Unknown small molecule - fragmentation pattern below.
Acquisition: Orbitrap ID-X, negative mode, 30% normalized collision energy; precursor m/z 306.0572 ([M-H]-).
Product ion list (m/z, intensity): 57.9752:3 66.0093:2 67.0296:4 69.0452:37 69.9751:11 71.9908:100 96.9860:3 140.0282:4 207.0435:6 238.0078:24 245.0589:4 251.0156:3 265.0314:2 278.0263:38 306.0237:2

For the [M-H]- case the neutral comes to 306.0572 + 1.0073 = 307.0645 Da.
33 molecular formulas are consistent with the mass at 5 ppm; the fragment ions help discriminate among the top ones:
C11H10FN7OS -2.2 ppm, 89%
C8H19FNO6PS -3.2 ppm, 81%
C13H14ClN5S -4.5 ppm, 100%
Chosen: C13H14ClN5S. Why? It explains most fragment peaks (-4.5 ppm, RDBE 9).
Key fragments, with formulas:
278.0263 C11H9ClN5S-, loss of ethylene (C2H4)
251.0156 C10H8ClN4S-, loss of C3H5N
238.0078 C9H7ClN4S-, loss of C4H6N
207.0435 C9H8ClN4-, loss of C4H5NS
140.0282 C5H6N3S-, loss of C8H7ClN2
71.9908 C2H2NS-, loss of C11H11ClN4
69.9751 C2NS-, loss of C11H13ClN4
Putative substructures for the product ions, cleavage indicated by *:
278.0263 *n1c(CNc2ccc(Cl)cc2)nnc1SCC#N
238.0078 *Sc1nnc(CNc2ccc(Cl)cc2)n1*
207.0435 *c1nnc(CNc2ccc(Cl)cc2)n1*
71.9908 *SCC#N
Best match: CCn1c(CNc2ccc(Cl)cc2)nnc1SCC#N [C13H14ClN5S]
